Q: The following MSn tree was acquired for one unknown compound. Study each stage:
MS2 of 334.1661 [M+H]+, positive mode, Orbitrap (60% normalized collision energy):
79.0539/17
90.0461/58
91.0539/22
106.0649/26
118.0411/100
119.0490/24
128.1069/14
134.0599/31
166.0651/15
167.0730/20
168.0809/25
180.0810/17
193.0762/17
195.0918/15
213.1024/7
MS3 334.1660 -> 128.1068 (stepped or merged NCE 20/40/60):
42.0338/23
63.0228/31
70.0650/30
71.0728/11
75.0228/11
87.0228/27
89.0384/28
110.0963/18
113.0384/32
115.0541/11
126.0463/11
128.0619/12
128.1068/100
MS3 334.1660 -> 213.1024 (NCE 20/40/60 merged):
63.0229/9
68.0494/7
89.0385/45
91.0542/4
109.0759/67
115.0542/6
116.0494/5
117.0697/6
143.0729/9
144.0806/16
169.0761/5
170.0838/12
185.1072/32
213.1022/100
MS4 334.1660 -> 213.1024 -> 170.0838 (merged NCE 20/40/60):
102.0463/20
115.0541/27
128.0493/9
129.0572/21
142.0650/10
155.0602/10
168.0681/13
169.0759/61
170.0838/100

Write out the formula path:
C19H20N5O+ -(C6H7N3)-> C13H13N2O+ -(C2H3O)-> C11H10N2+
Assigned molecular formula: C19H19N5O
Inferred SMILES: c1cc(Cn2nc(C)cc2C)cc(C(=O)NN=Cc2cccnc2)c1
